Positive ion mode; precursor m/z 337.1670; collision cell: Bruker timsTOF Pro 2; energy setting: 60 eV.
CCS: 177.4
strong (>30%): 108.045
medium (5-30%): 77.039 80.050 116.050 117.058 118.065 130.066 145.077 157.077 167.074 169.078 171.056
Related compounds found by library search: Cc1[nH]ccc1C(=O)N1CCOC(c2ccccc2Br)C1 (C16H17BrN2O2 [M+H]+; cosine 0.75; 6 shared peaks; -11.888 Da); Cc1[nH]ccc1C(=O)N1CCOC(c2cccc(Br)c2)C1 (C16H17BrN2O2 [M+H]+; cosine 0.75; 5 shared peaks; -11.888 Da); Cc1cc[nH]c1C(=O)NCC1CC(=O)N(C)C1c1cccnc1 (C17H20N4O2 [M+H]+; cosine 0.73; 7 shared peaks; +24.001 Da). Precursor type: [M+H]+. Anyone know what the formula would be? C19H20N4O2. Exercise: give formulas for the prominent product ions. 171.056 C10H7N2O+; 169.078 C11H9N2+; 167.074 C12H9N+; 157.077 C10H9N2+; 145.077 C9H9N2+; 108.045 C6H6NO+; 80.050 C5H6N+; 77.039 C6H5+. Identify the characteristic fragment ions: 77.039 = phenyl. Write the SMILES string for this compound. Cn1cccc1C(=O)NC1CCOC1c1ccnn1-c1ccccc1.
